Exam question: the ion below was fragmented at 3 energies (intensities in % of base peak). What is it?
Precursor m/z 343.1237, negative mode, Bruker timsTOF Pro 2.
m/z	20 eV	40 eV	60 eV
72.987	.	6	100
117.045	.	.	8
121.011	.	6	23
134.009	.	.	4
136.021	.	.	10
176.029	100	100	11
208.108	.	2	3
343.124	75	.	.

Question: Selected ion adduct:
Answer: [M-H]-
Question: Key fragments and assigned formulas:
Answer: 176.029 C8H6N3S-
Question: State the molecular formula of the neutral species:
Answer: C17H20N4O2S
Question: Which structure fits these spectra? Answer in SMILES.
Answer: C1(C2(NC(=O)Nc3nnc(-c4ccccc4)s3)CC2)CCCCO1
